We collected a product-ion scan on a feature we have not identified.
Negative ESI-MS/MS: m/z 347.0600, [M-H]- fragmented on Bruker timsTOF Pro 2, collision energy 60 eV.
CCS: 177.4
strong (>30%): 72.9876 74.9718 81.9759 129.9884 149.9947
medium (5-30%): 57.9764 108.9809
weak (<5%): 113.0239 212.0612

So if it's [M-H]-, the molecule itself is 347.0600 + 1.0073 = 348.0673 Da.
Elemental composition C13H12F4N4OS (+1.4 ppm, RDBE 8), picked from 120 formulas within 10 ppm.
Observed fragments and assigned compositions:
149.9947 C3H2F2N3S-, loss of C10H9F2NO
129.9884 C3HFN3S-, loss of C10H10F3NO
Matched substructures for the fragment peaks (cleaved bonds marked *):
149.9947 *Nc1nnc(C(F)F)s1
ID: CCC(NC(=O)Nc1nnc(C(F)F)s1)c1cc(F)ccc1F  FORMULA: C13H12F4N4OS
